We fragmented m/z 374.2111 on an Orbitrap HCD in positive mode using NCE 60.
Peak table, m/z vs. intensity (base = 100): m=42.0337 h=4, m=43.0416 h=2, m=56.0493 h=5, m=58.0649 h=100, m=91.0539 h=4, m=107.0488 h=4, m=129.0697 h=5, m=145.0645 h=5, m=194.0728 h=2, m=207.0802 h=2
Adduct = [M+H]+
Formula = C25H27NO2
Name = Endoxifen
Smiles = CCC(=C(c1ccc(O)cc1)c1ccc(OCCNC)cc1)c1ccccc1
